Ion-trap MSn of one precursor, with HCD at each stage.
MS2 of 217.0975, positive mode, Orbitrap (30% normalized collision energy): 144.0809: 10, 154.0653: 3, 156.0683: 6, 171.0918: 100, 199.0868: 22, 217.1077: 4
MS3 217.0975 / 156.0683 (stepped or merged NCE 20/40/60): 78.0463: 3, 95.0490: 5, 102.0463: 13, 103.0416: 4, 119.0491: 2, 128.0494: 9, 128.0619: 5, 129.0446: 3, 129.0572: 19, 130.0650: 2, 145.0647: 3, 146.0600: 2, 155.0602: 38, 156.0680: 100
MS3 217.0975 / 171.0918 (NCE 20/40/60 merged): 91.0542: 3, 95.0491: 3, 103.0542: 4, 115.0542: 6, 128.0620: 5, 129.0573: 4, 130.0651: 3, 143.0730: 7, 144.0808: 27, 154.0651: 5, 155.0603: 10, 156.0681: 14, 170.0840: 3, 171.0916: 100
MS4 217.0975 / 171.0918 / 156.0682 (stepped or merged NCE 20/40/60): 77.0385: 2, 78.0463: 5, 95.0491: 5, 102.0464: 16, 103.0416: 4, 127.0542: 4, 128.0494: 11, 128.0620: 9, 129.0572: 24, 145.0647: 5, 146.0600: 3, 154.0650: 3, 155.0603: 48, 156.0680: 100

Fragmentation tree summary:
C12H13N2O2+, minus C2H5O2 gives C10H8N2+
C12H13N2O2+, minus CH2O2 gives C11H11N2+, minus CH3 gives C10H8N2+
What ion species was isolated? [M+H]+
What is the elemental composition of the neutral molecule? C12H12N2O2
Please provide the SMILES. Cn1nc(C2CC2C(=O)O)c2ccccc21
